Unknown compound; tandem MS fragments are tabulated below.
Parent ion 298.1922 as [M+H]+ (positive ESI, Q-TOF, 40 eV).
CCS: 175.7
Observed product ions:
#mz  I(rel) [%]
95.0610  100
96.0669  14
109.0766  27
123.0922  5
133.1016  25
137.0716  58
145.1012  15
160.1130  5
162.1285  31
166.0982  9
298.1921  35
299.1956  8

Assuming [M+H]+, what neutral mass results? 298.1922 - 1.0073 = 297.1849 Da.
Mass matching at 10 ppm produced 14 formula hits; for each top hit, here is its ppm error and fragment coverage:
C15H24FN3O2 -1.1 ppm, 93%
C18H23N3O +2.7 ppm, 93%
C11H20FN9 +7.9 ppm, 73%
C15H27N3OS -8.6 ppm, 93%
Fragment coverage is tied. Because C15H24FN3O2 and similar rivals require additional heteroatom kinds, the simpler C18H23N3O is chosen (+2.7 ppm; RDBE 9).
So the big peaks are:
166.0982 C8H12N3O+, loss of C10H12
162.1285 C11H16N+, loss of C7H8N2O
160.1130 C11H14N+, loss of C7H10N2O
145.1012 C11H13+, loss of C7H11N3O
137.0716 C7H9N2O+, loss of C11H15N
133.1016 C10H13+, loss of C8H11N3O
109.0766 C6H9N2+, loss of C12H15NO
95.0610 C5H7N2+, loss of C13H17NO
Fragment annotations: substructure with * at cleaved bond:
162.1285 *N1CCc2cc(C)cc(C)c2C1
160.1130 *N1CCc2cc(C)cc(C)c2C1
145.1012 *CCc1cc(C)cc(C)c1C*
137.0716 *C(=O)CCc1cncn1C
Everything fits Cc1cc(C)c2c(c1)CCN(C(=O)CCc1cncn1C)C2, a C18H23N3O molecule.
